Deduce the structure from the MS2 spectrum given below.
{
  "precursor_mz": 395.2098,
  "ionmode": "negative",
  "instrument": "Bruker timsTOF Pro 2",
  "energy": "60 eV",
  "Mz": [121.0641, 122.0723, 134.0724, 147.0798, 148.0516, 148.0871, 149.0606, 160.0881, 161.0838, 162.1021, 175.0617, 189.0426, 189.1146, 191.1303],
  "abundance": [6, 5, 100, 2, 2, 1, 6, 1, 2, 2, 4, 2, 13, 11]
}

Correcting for [M-H]-, the parent compound comes out at 395.2098 + 1.0073 = 396.2171 Da.
Of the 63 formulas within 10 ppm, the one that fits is C22H28N4O3 (+2.4 ppm, RDBE 11).
Product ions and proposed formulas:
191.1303 C10H15N4-, loss of C12H12O3
189.1146 C10H13N4-, loss of C12H14O3
175.0617 C8H7N4O-, loss of C14H20O2
149.0606 C9H9O2-, loss of C13H18N4O
134.0724 C7H8N3-, loss of C15H19NO3
122.0723 C6H8N3-, loss of C16H19NO3
121.0641 C8H9O-, loss of C14H18N4O2
These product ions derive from CC(C)(C(=O)N1CCCC(c2n[nH]c(C3CC3)n2)C1)c1ccc2c(c1)OCCO2, molecular formula C22H28N4O3.
